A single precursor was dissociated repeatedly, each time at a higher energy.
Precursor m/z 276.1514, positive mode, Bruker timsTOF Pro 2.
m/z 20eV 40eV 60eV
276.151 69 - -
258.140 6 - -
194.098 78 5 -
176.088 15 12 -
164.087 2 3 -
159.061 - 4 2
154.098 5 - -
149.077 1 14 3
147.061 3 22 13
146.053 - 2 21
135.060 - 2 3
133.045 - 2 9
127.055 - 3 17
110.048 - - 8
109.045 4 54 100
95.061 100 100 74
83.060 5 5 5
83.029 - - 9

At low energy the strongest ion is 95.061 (C5H7N2+), but at high energy 109.045 (C7H6F+) outgrows it.
adduct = [M+H]+
fragments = 194.098 C11H13FNO+, 176.088 C11H11FN+, 149.077 C10H10F+, 147.061 C10H8F+, 146.053 C10H7F+, 127.055 C10H7+, 109.045 C7H6F+, 95.061 C5H7N2+
formula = C15H18FN3O
smiles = Cn1ccnc1CN1CC(O)CC1c1ccc(F)cc1
